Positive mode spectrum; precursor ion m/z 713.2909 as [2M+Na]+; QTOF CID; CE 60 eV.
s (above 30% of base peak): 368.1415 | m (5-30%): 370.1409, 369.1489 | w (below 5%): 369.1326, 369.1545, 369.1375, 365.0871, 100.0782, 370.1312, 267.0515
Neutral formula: C18H23N3O2S
Note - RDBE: 9
SMILES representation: Cc1csc(-c2cccc(NC(=O)CCNC(=O)C(C)(C)C)c2)n1
Structure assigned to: 2,2-dimethyl-N-(2-{[3-(4-methyl-1,3-thiazol-2-yl)phenyl]carbamoyl}ethyl)propanamide
